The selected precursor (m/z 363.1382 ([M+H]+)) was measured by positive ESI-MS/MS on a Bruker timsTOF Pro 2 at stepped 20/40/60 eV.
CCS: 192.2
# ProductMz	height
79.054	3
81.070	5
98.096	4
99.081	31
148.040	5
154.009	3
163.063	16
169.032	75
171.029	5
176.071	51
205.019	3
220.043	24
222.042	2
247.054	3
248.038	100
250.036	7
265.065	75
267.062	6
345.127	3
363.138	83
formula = C18H22N2O4S
groups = amide, methoxy, benzene ring, thiazole
smiles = c1(-c2nc(C(=O)NCC3(C)CCCO3)cs2)ccc(OC)c(OC)c1
